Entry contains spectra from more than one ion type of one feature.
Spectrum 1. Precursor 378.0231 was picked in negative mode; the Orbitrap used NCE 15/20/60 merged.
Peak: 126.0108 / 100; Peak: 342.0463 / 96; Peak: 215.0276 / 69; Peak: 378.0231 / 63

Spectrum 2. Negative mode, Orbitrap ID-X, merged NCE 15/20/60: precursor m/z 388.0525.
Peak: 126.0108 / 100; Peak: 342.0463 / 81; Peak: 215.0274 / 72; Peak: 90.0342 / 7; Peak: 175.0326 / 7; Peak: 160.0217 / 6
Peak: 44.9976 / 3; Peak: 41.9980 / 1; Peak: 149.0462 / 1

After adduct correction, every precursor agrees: 343.0537 from 378.0231 as [M+Cl]-, 343.0543 from 388.0525 as [M+HCOO]-.
Formula	C17H14ClN3OS
Fragments	from the [M+Cl]- precursor, 342.0463 C17H13ClN3OS-
Smiles	O=C(NCc1ccnc(-c2cccs2)c1)Nc1ccccc1Cl
